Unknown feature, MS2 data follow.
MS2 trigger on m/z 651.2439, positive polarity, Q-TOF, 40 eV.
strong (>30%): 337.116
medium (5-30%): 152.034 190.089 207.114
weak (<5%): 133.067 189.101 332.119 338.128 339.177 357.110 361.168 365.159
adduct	[2M+Na]+
neutral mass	314.1267
precursor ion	C34H36N4NaO8+
formula	C17H18N2O4
smiles	Cn1c(C(=O)N2CCOC(C(=O)O)C2)ccc1-c1ccccc1
